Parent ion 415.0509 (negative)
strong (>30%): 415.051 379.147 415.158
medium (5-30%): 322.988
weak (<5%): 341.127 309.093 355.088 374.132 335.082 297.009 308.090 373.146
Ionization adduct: [M-H]-. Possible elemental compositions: C13H13F5N4O4S (+1.0 ppm), C20H17ClN2O4S (-3.8 ppm), C11H19F3O11S (-4.4 ppm), C19H14F5O3P (-4.6 ppm); 147 CHNOPSFCl formulas within 5 ppm. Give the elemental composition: C20H17ClN2O4S. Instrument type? Orbitrap ID-X. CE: NCE 20.
